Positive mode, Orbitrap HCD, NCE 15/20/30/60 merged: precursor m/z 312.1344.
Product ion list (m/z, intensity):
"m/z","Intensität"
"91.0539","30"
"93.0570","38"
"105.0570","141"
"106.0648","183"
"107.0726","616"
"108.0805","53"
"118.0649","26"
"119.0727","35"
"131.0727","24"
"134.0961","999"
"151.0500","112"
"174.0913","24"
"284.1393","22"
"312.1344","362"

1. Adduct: [M+H]+
2. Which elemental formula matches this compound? C17H17N3O3
3. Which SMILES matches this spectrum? Cc1cccc(NC2CCN(c3cccc([N+](=O)[O-])c3)C2=O)c1
